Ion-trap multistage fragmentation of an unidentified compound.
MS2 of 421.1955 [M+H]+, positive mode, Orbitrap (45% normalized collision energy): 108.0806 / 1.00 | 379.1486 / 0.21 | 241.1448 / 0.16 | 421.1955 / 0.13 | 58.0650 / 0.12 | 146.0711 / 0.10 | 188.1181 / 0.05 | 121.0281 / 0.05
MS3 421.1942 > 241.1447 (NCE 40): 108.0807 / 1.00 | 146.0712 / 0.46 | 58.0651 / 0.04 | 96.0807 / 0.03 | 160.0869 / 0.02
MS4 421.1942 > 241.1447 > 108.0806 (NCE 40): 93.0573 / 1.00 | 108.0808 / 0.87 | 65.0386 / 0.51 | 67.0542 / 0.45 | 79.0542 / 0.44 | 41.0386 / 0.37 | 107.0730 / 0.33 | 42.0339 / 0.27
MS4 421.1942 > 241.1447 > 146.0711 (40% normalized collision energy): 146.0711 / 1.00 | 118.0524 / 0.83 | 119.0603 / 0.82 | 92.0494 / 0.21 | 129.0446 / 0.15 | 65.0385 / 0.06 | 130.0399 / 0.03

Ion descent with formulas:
C20H24F3N6O+ -(C6H7F3N2O)-> C14H17N4+ -(C7H7N3)-> C7H10N+
C20H24F3N6O+ -(C6H7F3N2O)-> C14H17N4+ -(C6H9N)-> C8H8N3+
Formula: C20H23F3N6O
Smiles: C(C)(C)n1c(N2CC3CN(Cc4nnc(C(F)(F)F)o4)CC3C2)nc2ccccc21
